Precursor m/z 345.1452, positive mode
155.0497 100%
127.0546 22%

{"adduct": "[M+H]+", "formula": "C18H20N2O5", "smiles": "COCC(NC(=O)CCNC(=O)c1ccc2ccccc2c1)C(=O)O", "instrument": "Bruker timsTOF Pro 2", "collision_energy": "40 eV", "ccs": "188.7"}
